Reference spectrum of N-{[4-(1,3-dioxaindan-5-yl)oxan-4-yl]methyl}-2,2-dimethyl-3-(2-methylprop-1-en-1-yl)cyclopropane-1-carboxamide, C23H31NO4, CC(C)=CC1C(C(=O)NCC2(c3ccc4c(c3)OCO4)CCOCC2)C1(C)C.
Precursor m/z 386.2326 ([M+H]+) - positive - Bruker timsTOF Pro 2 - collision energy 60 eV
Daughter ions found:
67.055:72 [C5H7+]
77.039:146 [C6H5+]
79.055:386 [C6H7+]
81.071:999 [C6H9+]
91.055:135 [C7H7+]
93.071:152 [C7H9+]
95.050:37 [C6H7O+]
95.086:244 [C7H11+]
105.071:122 [C8H9+]
108.093:46 [C8H12+]
109.065:113 [C7H9O+]
109.102:50 [C8H13+]
115.055:98 [C9H7+]
117.070:54 [C9H9+]
123.117:257 [C9H15+]
128.063:73 [C10H8+]
135.044:153 [C8H7O2+]
143.086:48 [C11H11+]
145.065:36 [C10H9O+]
149.024:39
